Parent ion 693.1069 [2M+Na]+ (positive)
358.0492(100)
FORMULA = C16H15Cl2N3O
INSTRUMENT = Bruker timsTOF Pro 2
COLLISION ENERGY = 20 eV
CCS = 237.7
